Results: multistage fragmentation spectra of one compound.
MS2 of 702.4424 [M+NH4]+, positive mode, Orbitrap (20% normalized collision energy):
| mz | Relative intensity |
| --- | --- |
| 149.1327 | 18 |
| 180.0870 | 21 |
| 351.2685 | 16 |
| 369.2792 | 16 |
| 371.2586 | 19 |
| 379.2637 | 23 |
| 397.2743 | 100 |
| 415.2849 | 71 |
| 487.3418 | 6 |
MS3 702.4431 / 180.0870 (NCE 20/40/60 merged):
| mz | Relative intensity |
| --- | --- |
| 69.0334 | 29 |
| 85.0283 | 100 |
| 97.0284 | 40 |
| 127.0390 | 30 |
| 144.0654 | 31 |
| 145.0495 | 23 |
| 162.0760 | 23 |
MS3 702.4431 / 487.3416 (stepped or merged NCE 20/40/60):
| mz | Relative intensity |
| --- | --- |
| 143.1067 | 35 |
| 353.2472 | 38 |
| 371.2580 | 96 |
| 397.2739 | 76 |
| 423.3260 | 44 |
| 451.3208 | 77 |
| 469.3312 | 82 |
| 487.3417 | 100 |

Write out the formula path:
C36H64NO12+, minus C6H17NO7 gives C30H47O5+
Q: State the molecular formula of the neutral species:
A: C36H60O12
Q: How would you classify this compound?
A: Lipids and lipid-like molecules > Prenol lipids > Terpene glycosides
Q: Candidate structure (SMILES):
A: CC(CC(O)C(O)C(C)(C)O)C1CCC2(C)C3CCC4C(C)(C(=O)OC5OC(CO)C(O)C(O)C5O)C(O)CC(O)C45CC35CCC12C
